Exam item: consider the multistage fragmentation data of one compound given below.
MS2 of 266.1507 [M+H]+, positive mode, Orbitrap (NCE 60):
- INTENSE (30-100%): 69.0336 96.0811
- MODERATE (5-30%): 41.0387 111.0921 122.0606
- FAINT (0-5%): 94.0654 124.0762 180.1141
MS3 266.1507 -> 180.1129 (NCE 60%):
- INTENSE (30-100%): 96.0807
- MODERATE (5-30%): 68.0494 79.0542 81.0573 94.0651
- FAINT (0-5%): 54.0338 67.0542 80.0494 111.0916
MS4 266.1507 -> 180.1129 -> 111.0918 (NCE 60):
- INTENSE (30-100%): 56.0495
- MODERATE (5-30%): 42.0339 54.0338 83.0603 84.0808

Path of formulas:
C13H20N3O3+ -(C4H6O2)-> C9H14N3O+ -(C3H3NO)-> C6H11N2+
Q: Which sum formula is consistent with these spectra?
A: C13H19N3O3
Q: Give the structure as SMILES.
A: Cc1noc(CC2(O)CCCN(C(=O)C3CC3)C2)n1
